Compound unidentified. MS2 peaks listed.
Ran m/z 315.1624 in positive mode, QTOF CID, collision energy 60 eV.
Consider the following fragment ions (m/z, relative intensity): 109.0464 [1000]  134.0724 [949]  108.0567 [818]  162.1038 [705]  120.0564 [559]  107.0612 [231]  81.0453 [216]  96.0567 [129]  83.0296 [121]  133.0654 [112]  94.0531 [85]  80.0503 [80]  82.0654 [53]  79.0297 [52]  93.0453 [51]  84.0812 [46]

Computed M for [M+H]+: 315.1624 - 1.0073 = 314.1551
Of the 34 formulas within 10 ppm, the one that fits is C17H19FN4O (+2.7 ppm, RDBE 10).
Major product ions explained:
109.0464 C7H6F+, loss of C10H14N4O; fluorobenzyl
84.0812 C5H10N+, loss of C12H10FN3O; tetrahydropyridinium (piperidine type)
82.0654 C5H8N+, loss of C12H12FN3O
81.0453 C4H5N2+, loss of C13H15FN2O
Bond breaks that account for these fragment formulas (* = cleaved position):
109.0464 *Cc1cccc(F)c1
84.0812 *C1CCCN(*)C1
82.0654 *C1CCCN(*)C1
81.0453 *c1cccnn1
Record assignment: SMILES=O=C(Cc1cccc(F)c1)NC1CCCN(c2cccnn2)C1; formula=C17H19FN4O
